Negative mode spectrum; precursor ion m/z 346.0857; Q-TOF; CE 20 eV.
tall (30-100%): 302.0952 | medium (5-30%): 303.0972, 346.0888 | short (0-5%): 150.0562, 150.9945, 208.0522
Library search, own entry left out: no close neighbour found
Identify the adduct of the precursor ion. [M-H]-
Which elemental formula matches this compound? C18H18ClNO4
Which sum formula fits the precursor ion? C18H17ClNO4-
Can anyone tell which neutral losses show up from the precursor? CO2 (carbon dioxide) to 302.0952
Any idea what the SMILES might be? Cc1oc(CN(C)C(=O)C2(c3cccc(Cl)c3)CC2)cc1C(=O)O
